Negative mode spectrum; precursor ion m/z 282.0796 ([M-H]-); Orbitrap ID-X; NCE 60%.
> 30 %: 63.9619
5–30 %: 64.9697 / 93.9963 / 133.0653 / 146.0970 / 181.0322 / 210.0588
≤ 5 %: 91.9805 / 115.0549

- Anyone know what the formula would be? C13H17NO4S
- Proposed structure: CC(C(=O)O)N(C)S(=O)(=O)c1ccc2c(c1)CCC2
